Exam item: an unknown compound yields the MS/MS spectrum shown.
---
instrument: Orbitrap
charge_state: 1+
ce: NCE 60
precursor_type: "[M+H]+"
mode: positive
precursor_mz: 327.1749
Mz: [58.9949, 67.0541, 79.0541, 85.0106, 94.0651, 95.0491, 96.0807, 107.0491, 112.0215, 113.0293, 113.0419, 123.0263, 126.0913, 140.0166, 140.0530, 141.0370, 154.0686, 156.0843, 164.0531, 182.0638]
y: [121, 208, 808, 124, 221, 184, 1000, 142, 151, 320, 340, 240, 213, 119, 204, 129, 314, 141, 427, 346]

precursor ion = C16H27N2O3S+
formula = C16H26N2O3S
rdbe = 5
groups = amide, alcohol, methoxy, piperidine, thiazole
smiles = COCC1(O)CCN(C(=O)c2sc(C)nc2CC(C)C)CC1
